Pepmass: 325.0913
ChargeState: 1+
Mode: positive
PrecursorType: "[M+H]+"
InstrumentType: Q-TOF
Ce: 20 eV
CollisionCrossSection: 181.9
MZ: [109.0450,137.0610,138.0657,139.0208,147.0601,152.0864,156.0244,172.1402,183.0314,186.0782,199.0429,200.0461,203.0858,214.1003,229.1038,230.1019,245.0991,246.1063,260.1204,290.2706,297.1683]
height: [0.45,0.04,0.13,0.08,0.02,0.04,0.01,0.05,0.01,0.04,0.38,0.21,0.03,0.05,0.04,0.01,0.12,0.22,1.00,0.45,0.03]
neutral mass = 324.0832
formula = C16H17FO4S
precursor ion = C16H18FO4S+
diagnostic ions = 109.0450 = fluorobenzyl
smiles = COc1cc(S(=O)(=O)Cc2ccccc2F)c(C)cc1OC
